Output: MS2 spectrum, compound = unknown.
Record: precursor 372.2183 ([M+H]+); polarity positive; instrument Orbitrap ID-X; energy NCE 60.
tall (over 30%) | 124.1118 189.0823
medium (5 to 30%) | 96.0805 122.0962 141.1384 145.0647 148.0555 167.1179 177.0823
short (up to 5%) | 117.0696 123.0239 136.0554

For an [M+H]+ ion, the uncharged species has mass 372.2183 - 1.0073 = 371.2110 Da.
Formula: C20H26FN5O, -3.0 ppm, RDBE 10 (one of 22 candidates at 5 ppm).
Fragments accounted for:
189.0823 C11H10FN2+, loss of C9H17N3O
177.0823 C10H10FN2+, loss of C10H17N3O
167.1179 C9H15N2O+, loss of C11H12FN3
141.1384 C8H17N2+, loss of C12H10FN3O
124.1118 C8H14N+, loss of C12H13FN4O
122.0962 C8H12N+, loss of C12H15FN4O
96.0805 C6H10N+, loss of C14H17FN4O
Our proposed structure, Cc1nn(-c2ccc(F)cc2)cc1CNC(=O)NC1CCN2CCCCC12, matches the formula C20H26FN5O.
